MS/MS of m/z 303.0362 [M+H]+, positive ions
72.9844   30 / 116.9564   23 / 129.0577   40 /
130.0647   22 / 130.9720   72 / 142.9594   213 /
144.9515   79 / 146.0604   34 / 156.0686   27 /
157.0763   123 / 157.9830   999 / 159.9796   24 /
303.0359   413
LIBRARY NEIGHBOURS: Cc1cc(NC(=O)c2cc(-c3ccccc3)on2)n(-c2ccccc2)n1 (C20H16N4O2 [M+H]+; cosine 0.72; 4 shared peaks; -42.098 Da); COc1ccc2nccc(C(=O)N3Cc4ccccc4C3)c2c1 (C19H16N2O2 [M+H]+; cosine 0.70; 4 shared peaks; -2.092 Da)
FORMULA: C15H11ClN2OS
SMILES: CN(C(=O)c1ccc(Cl)s1)c1cccc2ncccc12
INSTRUMENT: Bruker timsTOF Pro 2
COLLISION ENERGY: stepped 20/40/60 eV
CCS: 168.8
